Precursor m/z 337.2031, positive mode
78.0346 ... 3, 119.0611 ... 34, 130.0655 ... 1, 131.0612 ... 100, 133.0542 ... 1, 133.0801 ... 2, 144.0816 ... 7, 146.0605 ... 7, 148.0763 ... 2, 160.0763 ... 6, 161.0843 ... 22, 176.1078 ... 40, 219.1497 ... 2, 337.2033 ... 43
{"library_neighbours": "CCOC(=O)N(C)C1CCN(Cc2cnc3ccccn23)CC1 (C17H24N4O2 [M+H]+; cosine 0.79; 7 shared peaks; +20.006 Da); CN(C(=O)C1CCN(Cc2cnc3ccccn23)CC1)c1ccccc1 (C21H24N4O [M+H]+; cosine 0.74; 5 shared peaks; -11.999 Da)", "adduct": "[M+H]+", "formula": "C20H24N4O", "fragments": "176.1078 C11H14NO+, 131.0612 C8H7N2+, 119.0611 C7H7N2+", "smiles": "COc1ccccc1NC1CCN(Cc2cnc3ccccn23)CC1", "instrument": "Bruker timsTOF Pro 2", "collision_energy": "20/40/60 eV combined", "ccs": "191.5"}
